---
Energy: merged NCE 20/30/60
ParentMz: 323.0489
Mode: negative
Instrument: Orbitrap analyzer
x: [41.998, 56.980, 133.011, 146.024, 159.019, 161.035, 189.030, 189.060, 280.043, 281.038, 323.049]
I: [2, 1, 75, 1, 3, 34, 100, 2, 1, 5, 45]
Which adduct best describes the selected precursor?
[M-H]-
What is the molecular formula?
C17H12N2O3S
Give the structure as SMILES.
O=C1COc2ccc(NC(=O)c3cc4ccccc4s3)cc2N1
